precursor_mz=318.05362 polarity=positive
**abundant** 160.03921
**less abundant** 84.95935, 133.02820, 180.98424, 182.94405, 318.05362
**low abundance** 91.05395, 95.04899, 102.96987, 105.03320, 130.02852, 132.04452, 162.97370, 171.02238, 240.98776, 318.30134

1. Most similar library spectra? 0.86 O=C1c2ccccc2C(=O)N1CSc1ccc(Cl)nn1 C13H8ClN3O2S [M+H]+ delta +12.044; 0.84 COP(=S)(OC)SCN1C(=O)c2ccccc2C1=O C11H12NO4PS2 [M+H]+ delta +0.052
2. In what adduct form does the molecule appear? [M+H]+
3. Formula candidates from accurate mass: C11H15ClF3NO2S (-0.2 ppm), C11H9F2N3O6 (+1.3 ppm), C14H11N3O4S (-2.2 ppm), C8H16ClN3O6S (+4.8 ppm); 35 CHNOPSFCl formulas within 5 ppm
4. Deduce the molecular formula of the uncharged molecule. C14H11N3O4S
5. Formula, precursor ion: C14H12N3O4S+
6. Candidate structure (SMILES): O=C1c2ccccc2C(=O)N1CSCc1cc(=O)[nH]c(=O)[nH]1
7. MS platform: Orbitrap ID-X
8. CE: merged NCE 20/30/60
